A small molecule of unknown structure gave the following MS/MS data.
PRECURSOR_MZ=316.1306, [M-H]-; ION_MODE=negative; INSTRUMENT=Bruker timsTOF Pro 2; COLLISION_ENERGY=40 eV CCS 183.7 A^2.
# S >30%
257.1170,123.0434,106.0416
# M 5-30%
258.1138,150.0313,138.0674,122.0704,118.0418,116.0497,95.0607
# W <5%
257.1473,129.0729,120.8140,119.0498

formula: C16H19N3O4
rdbe: 9
smiles: COc1cc(C(=O)O)ccc1CCNC(=O)c1cc(C)nn1C
